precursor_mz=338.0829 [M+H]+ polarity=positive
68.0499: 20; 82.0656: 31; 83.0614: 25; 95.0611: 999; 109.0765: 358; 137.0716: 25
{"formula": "C16H17Cl2N3O", "fragments": "109.0765 C6H9N2+; 95.0611 C5H7N2+; 82.0656 C5H8N+", "smiles": "Cn1ccc(CCC(=O)N2CCc3c(Cl)cc(Cl)cc3C2)n1", "instrument": "Bruker timsTOF Pro 2", "collision_energy": "60 eV", "ccs": "181.4"}
